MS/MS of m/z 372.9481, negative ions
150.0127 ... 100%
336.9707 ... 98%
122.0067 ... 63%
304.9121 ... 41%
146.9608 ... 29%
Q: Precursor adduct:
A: [M+Cl]-
Q: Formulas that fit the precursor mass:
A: C11H12ClO6PS (+1.9 ppm), C13H8Cl2N4OS (-2.6 ppm), C12H5ClFN4O3P (+4.5 ppm); 53 CHNOPSFCl formulas within 5 ppm
Q: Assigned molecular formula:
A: C13H8Cl2N4OS
Q: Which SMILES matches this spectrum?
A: O=C(Nc1ccc(Cl)c(Cl)c1)Nc1ccc2nnsc2c1
Q: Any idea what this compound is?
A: BTdCPU
Q: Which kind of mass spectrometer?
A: Orbitrap ID-X, MSn scans merged into one pseudo-MS2
Q: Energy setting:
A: NCE 15/20/40/60 merged
